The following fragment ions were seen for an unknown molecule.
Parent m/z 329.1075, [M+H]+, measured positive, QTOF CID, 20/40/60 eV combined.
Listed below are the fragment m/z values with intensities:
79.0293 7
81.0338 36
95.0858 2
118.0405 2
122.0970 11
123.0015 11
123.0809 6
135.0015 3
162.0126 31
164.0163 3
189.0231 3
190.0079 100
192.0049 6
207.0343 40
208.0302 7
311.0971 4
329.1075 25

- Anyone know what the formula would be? C16H16N4O2S
- Substance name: N-[4-(furan-2-yl)butan-2-yl]-2-(pyrimidin-2-yl)-1,3-thiazole-4-carboxamide
- Inferred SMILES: CC(CCc1ccco1)NC(=O)c1csc(-c2ncccn2)n1
